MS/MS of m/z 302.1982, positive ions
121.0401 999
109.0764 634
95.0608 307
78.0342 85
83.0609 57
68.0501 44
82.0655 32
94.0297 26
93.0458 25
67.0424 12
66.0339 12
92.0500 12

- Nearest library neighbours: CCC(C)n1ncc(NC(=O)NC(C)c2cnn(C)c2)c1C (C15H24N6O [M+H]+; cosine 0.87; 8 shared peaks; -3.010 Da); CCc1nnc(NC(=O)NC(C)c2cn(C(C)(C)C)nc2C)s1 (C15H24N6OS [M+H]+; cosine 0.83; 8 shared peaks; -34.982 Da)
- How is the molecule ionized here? [M+H]+
- Empirical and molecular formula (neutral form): C16H23N5O
- What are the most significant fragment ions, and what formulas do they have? 121.0401 C6H5N2O+; 109.0764 C6H9N2+; 95.0608 C5H7N2+
- Please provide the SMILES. c1c(C(C)NC(=O)Nc2cccnc2)c(C)nn1C(C)(C)C
- Instrument: Bruker timsTOF Pro 2
- CE: 60 eV
- CCS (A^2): 177.7
